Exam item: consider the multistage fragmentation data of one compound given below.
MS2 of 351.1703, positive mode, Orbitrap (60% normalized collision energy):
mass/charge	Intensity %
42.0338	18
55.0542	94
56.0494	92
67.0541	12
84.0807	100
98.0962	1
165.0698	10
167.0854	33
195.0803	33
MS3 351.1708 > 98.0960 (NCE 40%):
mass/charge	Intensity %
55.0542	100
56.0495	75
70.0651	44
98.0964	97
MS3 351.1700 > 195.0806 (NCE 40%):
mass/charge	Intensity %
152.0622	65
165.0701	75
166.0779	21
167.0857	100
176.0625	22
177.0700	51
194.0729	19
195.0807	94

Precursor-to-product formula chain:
C21H23N2O3+ -(C7H12N2O2)-> C14H11O+
Question: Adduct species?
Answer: [M+H]+
Question: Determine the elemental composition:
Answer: C21H22N2O3
Question: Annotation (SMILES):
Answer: c1(OC)ccccc1-c1cccc2cc(C(=O)NC3CCNCC3)oc12
